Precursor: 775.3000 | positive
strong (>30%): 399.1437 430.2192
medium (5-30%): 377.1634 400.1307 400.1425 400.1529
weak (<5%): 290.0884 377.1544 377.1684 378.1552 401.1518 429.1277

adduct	[2M+Na]+
formula	C21H20N4O3
instrument	Bruker timsTOF Pro 2
collision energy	40 eV
ccs	277.5
